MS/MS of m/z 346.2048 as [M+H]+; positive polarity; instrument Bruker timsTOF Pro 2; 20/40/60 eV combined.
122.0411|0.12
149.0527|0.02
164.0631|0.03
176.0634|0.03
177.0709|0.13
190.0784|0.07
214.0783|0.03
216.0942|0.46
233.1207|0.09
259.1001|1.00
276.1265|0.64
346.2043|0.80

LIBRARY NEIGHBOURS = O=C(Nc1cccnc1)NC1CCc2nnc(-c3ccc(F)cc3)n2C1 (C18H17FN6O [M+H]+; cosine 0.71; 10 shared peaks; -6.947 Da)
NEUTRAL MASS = 345.1965
CANDIDATE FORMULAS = C15H25F2N5O2 (-0.3 ppm), C17H29ClFN3O (-2.3 ppm), C18H24FN5O (+3.0 ppm), C12H26F3N5O3 (-3.6 ppm); 25 CHNOPSFCl formulas within 10 ppm
FORMULA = C18H24FN5O
FRAGMENTS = 276.1265 C13H15FN5O+; 259.1001 C13H12FN4O+; 216.0942 C12H11FN3+
SMILES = CCC(C)(C)NC(=O)NC1CCc2nnc(-c3ccc(F)cc3)n2C1
